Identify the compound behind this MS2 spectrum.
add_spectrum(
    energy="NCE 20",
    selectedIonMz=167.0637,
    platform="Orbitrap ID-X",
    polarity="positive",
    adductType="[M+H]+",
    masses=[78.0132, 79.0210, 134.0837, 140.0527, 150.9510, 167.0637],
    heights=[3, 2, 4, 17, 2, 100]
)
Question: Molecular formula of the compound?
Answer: C8H10N2S
Question: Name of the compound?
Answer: ethionamide
Question: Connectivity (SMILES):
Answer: CCc1cc(C(=N)S)ccn1
